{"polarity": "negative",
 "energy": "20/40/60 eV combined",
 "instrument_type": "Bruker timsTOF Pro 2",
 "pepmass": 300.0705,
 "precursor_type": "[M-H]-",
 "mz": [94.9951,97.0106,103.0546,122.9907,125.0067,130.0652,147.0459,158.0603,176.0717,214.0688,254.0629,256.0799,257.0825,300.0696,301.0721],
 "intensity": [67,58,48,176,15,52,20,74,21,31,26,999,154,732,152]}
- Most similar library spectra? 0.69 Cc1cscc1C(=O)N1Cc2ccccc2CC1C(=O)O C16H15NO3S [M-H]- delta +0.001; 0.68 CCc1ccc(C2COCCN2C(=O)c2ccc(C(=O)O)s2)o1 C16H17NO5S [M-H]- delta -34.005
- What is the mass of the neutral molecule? 301.0773
- What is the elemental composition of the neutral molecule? C16H15NO3S
- Calculated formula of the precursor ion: C16H14NO3S-
- What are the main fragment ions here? 256.0799 C15H14NOS-; 214.0688 C13H12NS-; 158.0603 C10H8NO-; 130.0652 C9H8N-; 122.9907 C6H3OS-; 103.0546 C8H7-; 97.0106 C5H5S-; 94.9951 C5H3S-
- What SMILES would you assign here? O=C(O)c1cccc2c1CN(C(=O)Cc1ccsc1)CC2
